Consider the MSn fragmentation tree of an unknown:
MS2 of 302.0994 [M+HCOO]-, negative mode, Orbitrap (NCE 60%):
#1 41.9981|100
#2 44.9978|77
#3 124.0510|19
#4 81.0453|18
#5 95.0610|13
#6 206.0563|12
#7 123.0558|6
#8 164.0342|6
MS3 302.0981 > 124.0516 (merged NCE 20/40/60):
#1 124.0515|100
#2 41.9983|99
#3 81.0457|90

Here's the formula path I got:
C11H16N3O7- -(C6H10O6)-> C5H6N3O-
Molecular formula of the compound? C10H15N3O5. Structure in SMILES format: Cc1cn(C2OC(CO)C(O)C2O)c(=O)nc1N. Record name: 5-Methylcytidine.
